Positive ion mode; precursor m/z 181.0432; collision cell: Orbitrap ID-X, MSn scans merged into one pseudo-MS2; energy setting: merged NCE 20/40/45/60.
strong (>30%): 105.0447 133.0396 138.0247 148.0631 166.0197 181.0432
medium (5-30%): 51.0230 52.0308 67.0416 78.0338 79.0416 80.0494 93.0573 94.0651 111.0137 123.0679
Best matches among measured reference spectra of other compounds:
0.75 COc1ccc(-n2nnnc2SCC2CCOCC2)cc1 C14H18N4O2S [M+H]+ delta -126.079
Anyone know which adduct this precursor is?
[M+H]+
Candidate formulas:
C8H8N2OS (+1.1 ppm), C7H10ClFO2 (+3.3 ppm), C6H10FO3P (+4.2 ppm)
What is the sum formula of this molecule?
C8H8N2OS
Q: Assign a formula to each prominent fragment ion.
166.0197 C7H6N2OS+; 138.0247 C6H6N2S+
Annotation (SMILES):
COc1ccc2[nH]c(=S)[nH]c2c1
